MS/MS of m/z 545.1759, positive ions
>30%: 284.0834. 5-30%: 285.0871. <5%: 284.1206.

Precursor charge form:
[2M+Na]+
Uncharged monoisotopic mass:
261.0936
Formula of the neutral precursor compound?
C13H15N3OS
Which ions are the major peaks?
284.0834 C13H15N3NaOS+
Instrument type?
Bruker timsTOF Pro 2
CE:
20 eV
Collision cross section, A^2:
231.8
